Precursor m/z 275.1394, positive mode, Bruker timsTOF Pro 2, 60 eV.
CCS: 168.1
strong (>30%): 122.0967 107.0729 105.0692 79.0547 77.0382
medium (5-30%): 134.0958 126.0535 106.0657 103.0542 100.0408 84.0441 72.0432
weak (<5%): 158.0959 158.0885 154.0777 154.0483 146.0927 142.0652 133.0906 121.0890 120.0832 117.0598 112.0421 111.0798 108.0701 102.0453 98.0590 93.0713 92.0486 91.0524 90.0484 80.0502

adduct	[M+H]+
formula	C15H18N2O3
diagnostic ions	77.0382 = phenyl
smiles	N1(CCC(=O)Nc2ccc(C)c(C)c2)C(=O)CCC1=O
